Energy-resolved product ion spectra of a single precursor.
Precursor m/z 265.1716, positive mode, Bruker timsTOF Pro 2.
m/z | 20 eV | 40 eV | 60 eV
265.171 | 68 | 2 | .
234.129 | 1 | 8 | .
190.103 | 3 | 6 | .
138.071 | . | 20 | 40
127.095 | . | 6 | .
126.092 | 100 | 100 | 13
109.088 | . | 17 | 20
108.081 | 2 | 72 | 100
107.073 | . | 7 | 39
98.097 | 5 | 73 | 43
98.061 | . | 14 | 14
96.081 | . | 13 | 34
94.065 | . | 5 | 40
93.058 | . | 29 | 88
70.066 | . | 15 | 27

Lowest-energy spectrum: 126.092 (C7H12NO+) on top. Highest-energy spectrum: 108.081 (C7H10N+) on top.
- In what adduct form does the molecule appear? [M+H]+
- Composition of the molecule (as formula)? C15H21FN2O
- 2D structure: CCc1cc(NC(=O)C2CCN(C)CC2)ccc1F
